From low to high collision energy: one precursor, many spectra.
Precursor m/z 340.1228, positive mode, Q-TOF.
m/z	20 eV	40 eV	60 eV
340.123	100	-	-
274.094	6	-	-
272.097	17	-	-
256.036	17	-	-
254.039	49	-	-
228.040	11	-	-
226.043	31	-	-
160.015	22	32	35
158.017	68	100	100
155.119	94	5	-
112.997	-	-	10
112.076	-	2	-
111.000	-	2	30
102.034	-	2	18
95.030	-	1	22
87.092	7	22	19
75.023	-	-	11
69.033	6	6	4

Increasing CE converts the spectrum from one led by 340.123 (C16H20ClFN3O2+) to one led by 158.017 (C7H6ClFN+).
Ion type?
[M+H]+
Q: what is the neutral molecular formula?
C16H19ClFN3O2
Give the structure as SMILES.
O=C(CNc1c(F)cccc1Cl)N1CCN(C(=O)C2CC2)CC1
